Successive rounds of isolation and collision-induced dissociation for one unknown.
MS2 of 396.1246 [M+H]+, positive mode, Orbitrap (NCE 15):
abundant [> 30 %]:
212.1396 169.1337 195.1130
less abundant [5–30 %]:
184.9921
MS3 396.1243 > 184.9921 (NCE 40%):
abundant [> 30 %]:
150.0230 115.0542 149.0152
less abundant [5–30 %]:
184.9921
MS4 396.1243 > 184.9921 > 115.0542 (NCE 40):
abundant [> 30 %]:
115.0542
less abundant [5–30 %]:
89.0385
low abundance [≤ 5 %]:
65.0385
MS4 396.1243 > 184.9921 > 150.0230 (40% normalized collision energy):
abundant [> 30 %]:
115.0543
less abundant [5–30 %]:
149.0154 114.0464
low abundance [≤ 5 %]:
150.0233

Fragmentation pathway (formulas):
C19H24Cl2N3O2+ -(C10H17N3O2)-> C9H7Cl2+ -(Cl2)-> C9H7+
C19H24Cl2N3O2+ -(C10H17N3O2)-> C9H7Cl2+ -(Cl)-> C9H7Cl+
Which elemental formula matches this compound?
C19H23Cl2N3O2
Suggested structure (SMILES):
O=C1CC(C2CCCCN2C(=O)NC2CCc3c2ccc(Cl)c3Cl)CN1
